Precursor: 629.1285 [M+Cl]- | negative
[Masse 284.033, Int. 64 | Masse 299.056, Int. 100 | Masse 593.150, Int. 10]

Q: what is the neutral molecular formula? C27H30O15
Predicted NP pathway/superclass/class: Shikimates and Phenylpropanoids / Flavonoids / Flavones
What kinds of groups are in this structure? phenol; alcohol; methoxy; glycoside; benzene ring
Structure, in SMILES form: COc1cc(-c2cc(=O)c3c(O)cc(OC4OC(CO)C(O)C(O)C4OC4OCC(O)(CO)C4O)cc3o2)ccc1O
Which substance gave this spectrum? 3'-Methoxyapiin
Has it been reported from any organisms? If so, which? Apium graveolens
Instrument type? Orbitrap ID-X
CE: stepped or merged NCE 20/30/60
